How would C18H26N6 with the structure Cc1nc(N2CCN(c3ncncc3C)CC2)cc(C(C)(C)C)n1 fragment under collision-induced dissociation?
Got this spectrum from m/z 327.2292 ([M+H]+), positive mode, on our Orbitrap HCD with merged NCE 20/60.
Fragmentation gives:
70.0650	2
91.0539	14
135.0914	3
136.0866	16
162.1023	67
164.1308	2
176.1182	4
177.1259	14
192.1492	24
202.1596	6
203.1417	5
218.1651	13
327.2298	100
